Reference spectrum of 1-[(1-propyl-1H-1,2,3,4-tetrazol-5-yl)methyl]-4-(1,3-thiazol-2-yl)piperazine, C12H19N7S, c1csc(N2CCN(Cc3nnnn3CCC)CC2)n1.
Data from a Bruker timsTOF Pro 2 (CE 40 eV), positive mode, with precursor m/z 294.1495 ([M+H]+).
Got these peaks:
182.075 [292] "C8H12N3S+"
167.051 [29] "C7H9N3S+"
153.049 [302] "C7H9N2S+"
151.033 [30] "C7H7N2S+"
139.033 [99] "C6H7N2S+"
127.033 [1000] "C5H7N2S+"
125.017 [46] "C5H5N2S+"
101.017 [179] "C3H5N2S+"
100.022 [59]
82.065 [530] "C5H8N+"
80.050 [152] "C5H6N+"
CCS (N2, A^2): 164.5
